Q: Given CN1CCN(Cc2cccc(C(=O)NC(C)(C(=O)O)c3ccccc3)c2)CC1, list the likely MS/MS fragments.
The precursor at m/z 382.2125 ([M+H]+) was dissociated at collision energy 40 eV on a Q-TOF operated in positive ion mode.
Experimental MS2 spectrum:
98.084 63 C5H10N2+
99.092 254 C5H11N2+
100.100 96 C5H12N2+
119.050 232 C8H7O+
134.061 471 C8H8NO+
193.102 74
195.081 59
217.134 172 C13H17N2O+
221.097 88 C16H13O+
234.161 999 C13H20N3O+
235.155 159
236.108 65 C16H14NO+
